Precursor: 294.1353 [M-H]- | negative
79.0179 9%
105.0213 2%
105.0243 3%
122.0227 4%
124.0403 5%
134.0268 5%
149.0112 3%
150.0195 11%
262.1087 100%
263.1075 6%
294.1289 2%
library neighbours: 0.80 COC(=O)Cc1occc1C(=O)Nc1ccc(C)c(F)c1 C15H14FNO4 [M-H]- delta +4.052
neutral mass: 295.1420
formula: C15H21NO5
neutral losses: CH4O (methanol) to 262.1087
smiles: COC(=O)Cc1occc1C(=O)NC1CCCCC1CO
instrument: Bruker timsTOF Pro 2
collision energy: 20/40/60 eV combined
ccs: 166.2
